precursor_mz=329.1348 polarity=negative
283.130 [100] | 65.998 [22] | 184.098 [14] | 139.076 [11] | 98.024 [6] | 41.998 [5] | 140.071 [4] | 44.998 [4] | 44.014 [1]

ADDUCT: [M+HCOO]-
NEUTRAL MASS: 284.1372
CANDIDATE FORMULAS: C16H25ClS (+0.2 ppm), C8H21ClN6O3 (+0.8 ppm), C13H20N2O5 (-2.2 ppm), C14H21FN2OS (+2.6 ppm); 11 CHNOPSFCl formulas within 5 ppm
FORMULA: C13H20N2O5
FRAGMENTS: 283.130 C13H19N2O5-; 184.098 C9H14NO3-; 140.071 C7H10NO2-; 139.076 C8H11O2-; 98.024 C4H4NO2-; 65.998 C3NO-; 41.998 CNO-
NEUTRAL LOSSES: CH2O2 (formic acid from the adduct) to 283.130
SMILES: COc1cc(C(=O)NC(CCO)C2CCOCC2)on1
INSTRUMENT: Orbitrap ID-X
COLLISION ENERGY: NCE 20%
